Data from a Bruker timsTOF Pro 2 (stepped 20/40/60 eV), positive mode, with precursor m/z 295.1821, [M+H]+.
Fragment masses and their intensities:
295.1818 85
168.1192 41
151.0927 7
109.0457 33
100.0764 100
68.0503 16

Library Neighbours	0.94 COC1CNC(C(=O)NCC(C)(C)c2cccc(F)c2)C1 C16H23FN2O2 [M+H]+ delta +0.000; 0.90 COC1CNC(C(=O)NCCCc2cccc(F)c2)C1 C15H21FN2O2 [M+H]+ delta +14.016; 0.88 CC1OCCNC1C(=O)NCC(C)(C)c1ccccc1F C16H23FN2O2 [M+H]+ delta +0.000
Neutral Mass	294.1744
Formula	C16H23FN2O2
Fragments	168.1192 C10H15FN+, 151.0927 C10H12F+, 109.0457 C7H6F+, 100.0764 C5H10NO+, 68.0503 C4H6N+
Smiles	O=C(NCC(C)(C)c1ccccc1F)C1CC(OC)CN1
Name	(2S,4S)-N-[2-(2-fluorophenyl)-2-methylpropyl]-4-methoxypyrrolidine-2-carboxamide
